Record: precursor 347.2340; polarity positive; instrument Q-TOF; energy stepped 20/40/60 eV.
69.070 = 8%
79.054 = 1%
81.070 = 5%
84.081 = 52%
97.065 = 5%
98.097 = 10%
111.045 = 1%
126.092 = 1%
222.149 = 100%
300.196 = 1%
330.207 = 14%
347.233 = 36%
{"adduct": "[M+H]+", "candidate_formulas": "C19H35ClO3 (-2.2 ppm), C20H30N2O3 (+3.1 ppm), C20H30F4 (-4.7 ppm); 19 CHNOPSFCl formulas within 10 ppm", "formula": "C20H30N2O3", "fragments": "330.207 C20H28NO3+, 222.149 C13H20NO2+, 98.097 C6H12N+, 97.065 C6H9O+, 84.081 C5H10N+, 81.070 C6H9+, 69.070 C5H9+", "neutral_losses": "H3N (ammonia) to 330.207", "smiles": "CCOc1ccccc1OC1CCN(C(=O)C2(CN)CCCC2)CC1", "name": "1-{1-[4-(2-ethoxyphenoxy)piperidine-1-carbonyl]cyclopentyl}methanamine"}
